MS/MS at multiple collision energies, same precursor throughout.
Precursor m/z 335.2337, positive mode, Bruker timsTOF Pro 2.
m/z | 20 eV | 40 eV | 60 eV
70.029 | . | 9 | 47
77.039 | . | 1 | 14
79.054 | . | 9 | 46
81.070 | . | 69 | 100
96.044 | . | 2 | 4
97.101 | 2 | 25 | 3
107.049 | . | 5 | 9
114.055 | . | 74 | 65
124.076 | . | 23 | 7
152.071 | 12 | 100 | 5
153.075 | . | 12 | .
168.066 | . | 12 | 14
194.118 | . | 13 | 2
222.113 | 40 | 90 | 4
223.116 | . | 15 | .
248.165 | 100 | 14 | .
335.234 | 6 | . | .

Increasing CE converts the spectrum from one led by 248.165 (C15H22NO2+) to one led by 81.070 (C6H9+).
What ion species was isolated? [M+H]+
Annotate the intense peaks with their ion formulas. 248.165 C15H22NO2+; 222.113 C12H16NO3+; 194.118 C11H16NO2+; 168.066 C8H10NO3+; 152.071 C8H10NO2+; 124.076 C7H10NO+; 114.055 C5H8NO2+; 97.101 C7H13+
Molecular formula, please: C19H30N2O3
Known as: N-cycloheptyl-6-(morpholine-4-carbonyl)cyclohex-3-ene-1-carboxamide
Best-matching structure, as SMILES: O=C(NC1CCCCCC1)C1CC=CCC1C(=O)N1CCOCC1
